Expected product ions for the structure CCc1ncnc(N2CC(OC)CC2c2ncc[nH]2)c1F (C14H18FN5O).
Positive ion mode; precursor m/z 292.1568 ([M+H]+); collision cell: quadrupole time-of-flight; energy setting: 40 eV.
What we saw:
69.0457 (4, C3H5N2+), 78.0348 (7), 119.0611 (100), 125.0514 (4, C6H6FN2+), 151.0549 (20), 154.0781 (5, C7H9FN3+), 166.0780 (64, C8H9FN3+), 177.0703 (15), 183.0810 (4), 192.0938 (88, C10H11FN3+), 198.1044 (40, C9H13FN3O+), 224.1202 (7, C11H15FN3O+)
